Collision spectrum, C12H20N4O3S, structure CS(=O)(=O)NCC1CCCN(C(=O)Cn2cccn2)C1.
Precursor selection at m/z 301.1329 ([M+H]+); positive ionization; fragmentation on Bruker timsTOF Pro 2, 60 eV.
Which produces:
80.0504 75 C5H6N+
81.0456 999 C4H5N2+
82.0658 140 C5H8N+
84.0817 94 C5H10N+
94.0657 186 C6H8N+
96.0815 241 C6H10N+
98.0969 70 C6H12N+
110.0970 71 C7H12N+
